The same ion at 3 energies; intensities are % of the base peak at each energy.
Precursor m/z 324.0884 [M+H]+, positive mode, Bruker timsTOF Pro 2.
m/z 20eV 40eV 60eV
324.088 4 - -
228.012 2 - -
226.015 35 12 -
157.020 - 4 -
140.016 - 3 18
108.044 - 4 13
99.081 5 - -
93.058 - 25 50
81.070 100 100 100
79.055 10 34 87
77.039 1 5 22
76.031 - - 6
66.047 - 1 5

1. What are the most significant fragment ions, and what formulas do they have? 226.015 C7H7F3NO2S+, 140.016 C6H6NOS+, 93.058 C6H7N+, 81.070 C6H9+, 79.055 C6H7+, 77.039 C6H5+
2. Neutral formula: C13H16F3NO3S
3. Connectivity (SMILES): O=S(=O)(c1ccc(NC2CCC(O)CC2)cc1)C(F)(F)F
4. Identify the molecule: 4-[(4-trifluoromethanesulfonylphenyl)amino]cyclohexan-1-ol
